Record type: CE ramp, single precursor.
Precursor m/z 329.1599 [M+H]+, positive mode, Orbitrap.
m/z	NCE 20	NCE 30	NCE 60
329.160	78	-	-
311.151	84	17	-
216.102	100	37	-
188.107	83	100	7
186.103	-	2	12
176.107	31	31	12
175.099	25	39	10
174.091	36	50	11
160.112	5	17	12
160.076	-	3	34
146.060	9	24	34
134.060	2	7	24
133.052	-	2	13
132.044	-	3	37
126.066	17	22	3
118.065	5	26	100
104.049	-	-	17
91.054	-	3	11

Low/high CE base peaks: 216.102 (C13H14NO2+) / 118.065 (C8H8N+).
- Assign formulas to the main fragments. 311.151 C17H19N4O2+; 216.102 C13H14NO2+; 188.107 C12H14NO+; 176.107 C11H14NO+; 174.091 C11H12NO+; 160.112 C11H14N+; 160.076 C10H10NO+; 146.060 C9H8NO+
- Which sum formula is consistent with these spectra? C17H20N4O3
- What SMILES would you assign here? Cc1noc(CNC(=O)COc2cccc3c2ccn3C(C)C)n1
